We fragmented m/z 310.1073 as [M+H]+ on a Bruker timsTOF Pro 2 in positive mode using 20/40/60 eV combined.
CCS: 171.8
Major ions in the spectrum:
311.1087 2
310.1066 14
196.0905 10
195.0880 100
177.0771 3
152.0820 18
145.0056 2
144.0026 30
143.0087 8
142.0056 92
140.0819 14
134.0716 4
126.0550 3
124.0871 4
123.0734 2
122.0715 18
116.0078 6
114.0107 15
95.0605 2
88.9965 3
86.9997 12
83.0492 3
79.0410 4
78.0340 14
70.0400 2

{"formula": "C13H16ClN5O2", "smiles": "Cn1cc(Cl)cc1C(=O)NCC1CCOC1c1ncn[nH]1"}
